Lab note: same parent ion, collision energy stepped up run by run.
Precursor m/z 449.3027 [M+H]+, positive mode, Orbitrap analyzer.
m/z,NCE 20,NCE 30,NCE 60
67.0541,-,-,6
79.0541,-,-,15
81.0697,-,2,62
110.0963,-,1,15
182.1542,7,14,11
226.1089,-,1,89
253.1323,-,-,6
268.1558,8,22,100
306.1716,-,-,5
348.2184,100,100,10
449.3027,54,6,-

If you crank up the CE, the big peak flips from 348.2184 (C21H26N5+) to 268.1558 (C15H18N5+).
- What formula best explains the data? C26H36N6O
- In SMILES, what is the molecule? c1(NC2CCC(NC3CCOCC3)CC2)nccc(-c2ccc3nn(C)c(C(C)C)c3c2)n1
